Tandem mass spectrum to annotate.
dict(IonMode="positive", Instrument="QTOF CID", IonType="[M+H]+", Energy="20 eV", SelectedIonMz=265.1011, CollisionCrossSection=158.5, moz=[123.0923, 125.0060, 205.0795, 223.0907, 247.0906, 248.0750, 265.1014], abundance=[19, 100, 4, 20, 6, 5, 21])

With [M+H]+ as the ion type, we get M = 265.1011 - 1.0073 = 264.0938.
How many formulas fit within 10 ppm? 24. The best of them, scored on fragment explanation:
C10H17FN2O3S -2.2 ppm, 78%
C13H16N2O2S +2.2 ppm, 97%
C12H18ClFO3 +3.7 ppm, 19%
C11H21O3PS -4.1 ppm, 65%
C8H17ClN6S +5.4 ppm, 25%
In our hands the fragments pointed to C13H16N2O2S: +2.2 ppm, RDBE 7.
Assigned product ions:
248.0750 C13H14NO2S+, loss of ammonia (H3N)
247.0906 C13H15N2OS+, loss of water (H2O)
223.0907 C11H15N2OS+, loss of C2H2O
205.0795 C11H13N2S+, loss of C2H4O2
125.0060 C6H5OS+, loss of C7H12N2O
123.0923 C7H11N2+, loss of C6H6O2S
Fragment-to-structure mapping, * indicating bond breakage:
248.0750 *CC1CCC(CC(*)=O)N1C(=O)c1cscc1C
223.0907 *NCC1CCC(*)N1C(=O)c1cscc1C
125.0060 *C(=O)c1cscc1C
The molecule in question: 9-(4-methylthiophene-3-carbonyl)-3,9-diazabicyclo[4.2.1]nonan-4-one (C13H16N2O2S), SMILES Cc1cscc1C(=O)N1C2CCC1CC(=O)NC2.
